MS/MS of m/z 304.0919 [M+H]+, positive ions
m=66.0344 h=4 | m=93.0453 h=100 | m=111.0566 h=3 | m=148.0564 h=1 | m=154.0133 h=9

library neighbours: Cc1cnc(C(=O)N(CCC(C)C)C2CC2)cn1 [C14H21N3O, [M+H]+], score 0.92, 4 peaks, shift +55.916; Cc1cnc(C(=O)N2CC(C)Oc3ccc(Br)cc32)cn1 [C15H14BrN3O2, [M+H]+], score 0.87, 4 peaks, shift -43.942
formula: C15H14FN3OS
precursor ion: C15H15FN3OS+
smiles: C1CCSc2ccc(F)cc2N1C(=O)c1cnc(C)cn1
instrument: Bruker timsTOF Pro 2
collision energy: 60 eV
ccs: 164.1
